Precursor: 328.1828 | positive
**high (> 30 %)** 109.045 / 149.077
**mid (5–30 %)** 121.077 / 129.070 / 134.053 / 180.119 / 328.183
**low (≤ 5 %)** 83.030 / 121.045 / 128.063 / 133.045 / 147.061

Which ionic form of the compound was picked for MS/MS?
[M+H]+
Monoisotopic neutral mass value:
327.1747
Formula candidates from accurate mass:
C19H22FN3O (+2.5 ppm), C11H26FN5O3S (+4.5 ppm), C16H26FN3OS (-7.8 ppm); 30 CHNOPSFCl formulas within 10 ppm
Candidate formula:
C19H22FN3O
Any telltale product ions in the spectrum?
109.045 = fluorobenzyl
From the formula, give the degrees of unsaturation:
10
SMILES:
CN(C(=O)C1CCCc2[nH]ncc21)C(c1ccc(F)cc1)C1CC1
Instrument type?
Bruker timsTOF Pro 2
Collision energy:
stepped 20/40/60 eV
CCS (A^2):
178.3
